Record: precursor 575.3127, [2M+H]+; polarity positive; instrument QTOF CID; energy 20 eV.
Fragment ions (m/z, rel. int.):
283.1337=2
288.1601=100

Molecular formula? C17H21NO3. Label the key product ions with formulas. 288.1601 C17H22NO3+.
